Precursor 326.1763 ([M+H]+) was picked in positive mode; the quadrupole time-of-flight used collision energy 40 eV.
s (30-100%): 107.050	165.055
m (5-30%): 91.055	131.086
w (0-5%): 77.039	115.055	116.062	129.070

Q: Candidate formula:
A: C20H23NO3
Q: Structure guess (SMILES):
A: CN(Cc1ccc(OCC(=O)O)cc1)CC1CC1c1ccccc1
